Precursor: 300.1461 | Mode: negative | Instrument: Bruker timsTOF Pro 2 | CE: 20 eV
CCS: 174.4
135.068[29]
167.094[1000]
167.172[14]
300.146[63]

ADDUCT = [M-H]-
FORMULA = C15H19N5O2
FRAGMENTS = 167.094 C7H11N4O-
GROUPS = amide, methoxy, pyridine, pyrrolidine
SMILES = COC1CC(c2ncn[nH]2)N(C(=O)Cc2ccc(C)nc2)C1
